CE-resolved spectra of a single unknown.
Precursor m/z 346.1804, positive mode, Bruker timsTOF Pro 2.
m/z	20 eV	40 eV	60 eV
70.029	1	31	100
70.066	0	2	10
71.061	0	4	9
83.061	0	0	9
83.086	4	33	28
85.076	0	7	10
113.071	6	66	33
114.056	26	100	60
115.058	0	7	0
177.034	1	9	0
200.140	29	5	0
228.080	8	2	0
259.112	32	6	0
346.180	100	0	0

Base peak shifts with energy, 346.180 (C15H28N3O4S+) first, then 70.029 (C3H4NO+) at the top of the ramp.
Precursor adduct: [M+H]+
Major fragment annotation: 259.112 C11H19N2O3S+; 200.140 C9H18N3O2+; 114.056 C5H8NO2+; 113.071 C5H9N2O+; 83.086 C6H11+; 70.066 C4H8N+; 70.029 C3H4NO+
Predicted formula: C15H27N3O4S
Tentative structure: O=S(=O)(C1CCCCC1)N1CCN(C(=O)N2CCOCC2)CC1
Identified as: 4-[4-(cyclohexanesulfonyl)piperazine-1-carbonyl]morpholine
